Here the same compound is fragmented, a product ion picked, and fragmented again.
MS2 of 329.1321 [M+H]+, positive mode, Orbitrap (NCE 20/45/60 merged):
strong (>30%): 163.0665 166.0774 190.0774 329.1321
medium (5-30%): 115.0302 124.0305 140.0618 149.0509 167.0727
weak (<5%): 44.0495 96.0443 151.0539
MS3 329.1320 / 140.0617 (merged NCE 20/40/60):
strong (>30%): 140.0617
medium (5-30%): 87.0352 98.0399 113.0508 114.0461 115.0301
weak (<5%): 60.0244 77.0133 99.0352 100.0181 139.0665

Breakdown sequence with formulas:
C16H15F2N6+, minus C10H8FN3 gives C6H7FN3+
Formula	C16H14F2N6
Smiles	Fc1cnc(N2CCN(c3ncnc4ccc(F)cc34)CC2)nc1
